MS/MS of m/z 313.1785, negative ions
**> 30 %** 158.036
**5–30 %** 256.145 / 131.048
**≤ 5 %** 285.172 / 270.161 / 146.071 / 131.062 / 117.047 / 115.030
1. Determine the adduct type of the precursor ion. [M-H]-
2. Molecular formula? C16H22N6O
3. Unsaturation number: 9
4. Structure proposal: CC1CCN(CC(=O)Nc2cccc(-c3nnnn3C)c2)CC1
5. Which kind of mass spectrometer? Bruker timsTOF Pro 2
6. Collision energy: 40 eV
7. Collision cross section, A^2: 182.2
